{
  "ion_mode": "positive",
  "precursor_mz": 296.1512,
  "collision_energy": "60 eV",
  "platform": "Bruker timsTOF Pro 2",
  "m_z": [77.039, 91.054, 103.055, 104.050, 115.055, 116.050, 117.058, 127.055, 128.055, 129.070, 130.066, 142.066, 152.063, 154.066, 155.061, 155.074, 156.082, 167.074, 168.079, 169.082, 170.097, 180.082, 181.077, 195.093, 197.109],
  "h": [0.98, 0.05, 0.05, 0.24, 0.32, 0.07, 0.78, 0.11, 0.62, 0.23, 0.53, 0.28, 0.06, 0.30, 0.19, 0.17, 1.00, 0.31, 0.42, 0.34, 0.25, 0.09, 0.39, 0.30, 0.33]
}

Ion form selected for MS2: [M+H]+. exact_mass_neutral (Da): 295.1433. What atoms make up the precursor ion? C16H18N5O+. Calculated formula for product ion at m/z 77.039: C6H5+. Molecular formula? C16H17N5O. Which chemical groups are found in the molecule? benzene ring, pyrazole. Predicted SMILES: Cn1cnn(Cc2nn(-c3ccccc3)c3c2CCC3)c1=O.
